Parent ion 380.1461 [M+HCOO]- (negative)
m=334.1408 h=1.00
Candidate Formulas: C16H21N3O5 (-0.7 ppm), C12H17F4N7 (-0.8 ppm), C9H24ClF2N7S (+2.5 ppm), C17H22FN3OS (+3.4 ppm), C13H22FN3O6 (-4.1 ppm); 21 CHNOPSFCl formulas within 5 ppm
Formula: C16H21N3O5
Fragments: 334.1408 C16H20N3O5-
Smiles: c1cc2c(cc1NC(=O)C(C)N1CCCC(O)(C(N)=O)C1)OCO2
Instrument: Orbitrap ID-X
Collision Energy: NCE 15%
